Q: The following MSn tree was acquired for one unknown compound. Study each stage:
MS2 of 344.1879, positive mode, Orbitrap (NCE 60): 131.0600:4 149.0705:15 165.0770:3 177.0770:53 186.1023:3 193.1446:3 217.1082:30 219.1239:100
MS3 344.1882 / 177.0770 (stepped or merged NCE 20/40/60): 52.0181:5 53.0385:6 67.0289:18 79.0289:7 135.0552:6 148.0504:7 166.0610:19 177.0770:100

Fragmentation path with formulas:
C18H23FN5O+, minus C10H14FN gives C8H9N4O+
The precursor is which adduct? [M+H]+. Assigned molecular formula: C18H22FN5O. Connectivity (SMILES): Cc1ccc(NC(=O)Nc2c(C)nc(N3CCCC3)nc2C)cc1F.
